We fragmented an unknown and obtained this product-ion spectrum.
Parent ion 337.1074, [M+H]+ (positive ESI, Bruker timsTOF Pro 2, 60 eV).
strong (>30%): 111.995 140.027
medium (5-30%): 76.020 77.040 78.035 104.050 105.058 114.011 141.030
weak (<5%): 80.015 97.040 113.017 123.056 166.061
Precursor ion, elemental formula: C15H18ClN4O3+. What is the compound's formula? C15H17ClN4O3. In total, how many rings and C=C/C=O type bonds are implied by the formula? 9. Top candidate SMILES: COCCn1nc(C(=O)NC(C)c2ccc(Cl)cn2)ccc1=O.
